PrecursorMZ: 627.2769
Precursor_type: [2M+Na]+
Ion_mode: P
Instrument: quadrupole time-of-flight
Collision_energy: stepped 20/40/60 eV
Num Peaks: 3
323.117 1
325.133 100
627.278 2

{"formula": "C17H19FN2O2"}
